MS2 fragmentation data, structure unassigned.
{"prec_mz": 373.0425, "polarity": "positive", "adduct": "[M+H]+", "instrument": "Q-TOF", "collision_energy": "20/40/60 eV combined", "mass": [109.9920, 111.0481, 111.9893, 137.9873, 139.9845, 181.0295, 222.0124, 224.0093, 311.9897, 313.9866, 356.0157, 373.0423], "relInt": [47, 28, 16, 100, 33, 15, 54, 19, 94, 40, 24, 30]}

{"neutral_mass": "372.0347", "precursor_ion": "C15H15ClFN2O4S+", "neutral_losses": "H3N (ammonia) to 356.0157", "formula": "C15H14ClFN2O4S", "smiles": "O=C(NCCO)c1ccc(Cl)c(S(=O)(=O)Nc2ccc(F)cc2)c1", "name": "4-chloro-3-[(4-fluorophenyl)sulfamoyl]-N-(2-hydroxyethyl)benzamide"}
